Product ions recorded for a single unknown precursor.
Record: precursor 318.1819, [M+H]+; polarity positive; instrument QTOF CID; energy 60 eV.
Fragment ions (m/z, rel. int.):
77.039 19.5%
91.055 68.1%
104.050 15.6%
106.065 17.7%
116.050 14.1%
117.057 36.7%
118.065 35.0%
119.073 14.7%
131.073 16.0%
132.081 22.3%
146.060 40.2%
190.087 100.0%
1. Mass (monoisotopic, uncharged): 317.1739
2. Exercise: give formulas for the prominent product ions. 190.087 C11H12NO2+; 146.060 C9H8NO+; 132.081 C9H10N+; 118.065 C8H8N+; 117.057 C8H7N+
3. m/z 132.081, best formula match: C9H10N+
4. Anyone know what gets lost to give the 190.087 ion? C6H12N2O
5. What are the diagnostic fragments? 77.039 = phenyl
6. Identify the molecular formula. C17H23N3O3
7. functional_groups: amide; lactam; aniline nitrogen; benzene ring; morpholine
8. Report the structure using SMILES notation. O=C(NC1CCCCNC1=O)c1ccc(N2CCOCC2)cc1
